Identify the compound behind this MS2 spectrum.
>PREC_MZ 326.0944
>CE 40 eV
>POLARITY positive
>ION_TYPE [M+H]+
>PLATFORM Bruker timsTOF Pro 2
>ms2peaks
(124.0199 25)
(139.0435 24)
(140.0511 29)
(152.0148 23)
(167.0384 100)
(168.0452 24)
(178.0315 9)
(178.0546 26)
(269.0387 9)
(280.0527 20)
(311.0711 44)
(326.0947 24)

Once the [M+H]+ adduct is accounted for, M = 326.0944 - 1.0073 = 325.0871 Da.
At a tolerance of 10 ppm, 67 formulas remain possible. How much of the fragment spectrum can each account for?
C11H18Cl2FN5O -0.4 ppm, 90%
C14H13F2N3O4 -0.9 ppm, 97%
C8H14F2N7O3P +2.3 ppm, 97%
C17H12FN3O3 +2.6 ppm, 95%
Fragment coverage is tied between C17H12FN3O3 and C14H13F2N3O4; the assignment is C17H12FN3O3 (+2.6 ppm, RDBE 13).
With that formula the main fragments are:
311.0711 C16H10FN3O3+, loss of a methyl radical (CH3)
280.0527 C15H7FN3O2+, loss of C2H6O
178.0546 C9H7FN2O+, loss of C8H6NO2
178.0315 C9H5FNO2+, loss of C8H8N2O
The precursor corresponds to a C17H12FN3O3 species with structure COc1cc2c(Oc3ccc(C#N)cc3OC)ncnc2cc1F.
